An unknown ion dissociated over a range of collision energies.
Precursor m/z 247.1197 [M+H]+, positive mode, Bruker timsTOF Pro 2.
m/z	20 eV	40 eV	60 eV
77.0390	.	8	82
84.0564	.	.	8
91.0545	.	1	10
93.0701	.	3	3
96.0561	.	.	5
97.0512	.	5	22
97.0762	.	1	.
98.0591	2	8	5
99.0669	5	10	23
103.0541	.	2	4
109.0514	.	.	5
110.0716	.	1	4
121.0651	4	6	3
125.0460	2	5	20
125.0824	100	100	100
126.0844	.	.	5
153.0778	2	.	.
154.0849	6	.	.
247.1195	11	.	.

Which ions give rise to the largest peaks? 125.0824 C5H9N4+, 125.0460 C4H5N4O+, 99.0669 C3H7N4+, 97.0512 C3H5N4+, 91.0545 C7H7+, 77.0390 C6H5+
Anyone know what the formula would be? C12H14N4O2
Q: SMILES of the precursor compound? CC(Oc1ccccc1)C(=O)Nc1nncn1C
